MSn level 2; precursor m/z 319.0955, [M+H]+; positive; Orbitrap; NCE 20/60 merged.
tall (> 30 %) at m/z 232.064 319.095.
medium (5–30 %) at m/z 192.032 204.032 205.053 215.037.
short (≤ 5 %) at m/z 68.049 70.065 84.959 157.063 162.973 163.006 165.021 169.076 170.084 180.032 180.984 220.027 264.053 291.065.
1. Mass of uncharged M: 318.0884
2. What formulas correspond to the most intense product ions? 232.064 C12H11ClN3+, 215.037 C12H8ClN2+, 205.053 C11H10ClN2+, 204.032 C10H7ClN3+, 192.032 C9H7ClN3+
3. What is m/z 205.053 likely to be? C11H10ClN2+
4. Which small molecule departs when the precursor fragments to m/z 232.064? C3H5NO2
5. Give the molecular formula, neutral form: C15H15ClN4O2
6. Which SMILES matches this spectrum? O=C1OCCN1C1CCN(c2ncnc3ccc(Cl)cc23)C1
